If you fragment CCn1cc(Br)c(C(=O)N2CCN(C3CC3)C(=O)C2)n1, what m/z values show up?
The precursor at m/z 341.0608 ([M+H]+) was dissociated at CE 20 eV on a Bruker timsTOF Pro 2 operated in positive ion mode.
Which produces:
341.063 = 50% [C13H18BrN4O2+], 313.067 = 65% [C12H18BrN4O+], 284.037 = 13% [C11H15BrN3O+], 244.009 = 100% [C8H11BrN3O+], 202.966 = 99%, 200.967 = 77% [C6H6BrN2O+], 112.101 = 25% [C6H12N2+]
Collision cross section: 169.6
